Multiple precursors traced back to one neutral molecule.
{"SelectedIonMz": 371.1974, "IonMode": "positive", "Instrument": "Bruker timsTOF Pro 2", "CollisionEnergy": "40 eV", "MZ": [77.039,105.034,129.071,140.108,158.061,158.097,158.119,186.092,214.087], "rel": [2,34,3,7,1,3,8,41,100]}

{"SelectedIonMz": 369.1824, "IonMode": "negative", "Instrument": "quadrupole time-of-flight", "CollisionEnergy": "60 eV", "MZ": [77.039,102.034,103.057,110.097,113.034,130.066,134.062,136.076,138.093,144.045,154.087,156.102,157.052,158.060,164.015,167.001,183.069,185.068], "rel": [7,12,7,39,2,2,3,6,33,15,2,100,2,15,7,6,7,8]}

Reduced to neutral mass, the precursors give 370.1901 from 371.1974 as [M+H]+; 370.1897 from 369.1824 as [M-H]-.
1. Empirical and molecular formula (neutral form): C21H26N2O4
2. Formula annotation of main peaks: from the [M+H]+ precursor, 214.087 C13H12NO2+; 186.092 C12H12NO+; 158.119 C8H16NO2+; 140.108 C8H14NO+; 105.034 C7H5O+
3. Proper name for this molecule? 3-{1-[4-(5-phenyl-1,3-oxazol-2-yl)butanoyl]piperidin-2-yl}propanoic acid
4. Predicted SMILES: c1cccc(-c2cnc(CCCC(=O)N3CCCCC3CCC(=O)O)o2)c1
